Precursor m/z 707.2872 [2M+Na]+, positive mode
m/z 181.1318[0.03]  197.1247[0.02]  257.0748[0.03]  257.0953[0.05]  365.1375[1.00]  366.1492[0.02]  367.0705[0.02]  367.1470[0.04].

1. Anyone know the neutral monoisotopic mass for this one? 342.1492
2. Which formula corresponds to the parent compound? C18H19FN4O2
3. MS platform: Bruker timsTOF Pro 2
4. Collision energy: 60 eV
5. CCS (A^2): 255.0
